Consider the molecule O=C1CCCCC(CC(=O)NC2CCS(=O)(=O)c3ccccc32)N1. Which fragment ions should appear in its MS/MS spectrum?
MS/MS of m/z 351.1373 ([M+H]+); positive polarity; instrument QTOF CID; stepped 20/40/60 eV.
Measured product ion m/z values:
84.0811 11 C5H10N+
112.0763 45 C6H10NO+
116.0625 15 C9H8+
154.0868 14 C8H12NO2+
181.0322 14 C9H9O2S+
198.0590 14 C9H12NO2S+
351.1382 100 C17H23N2O4S+
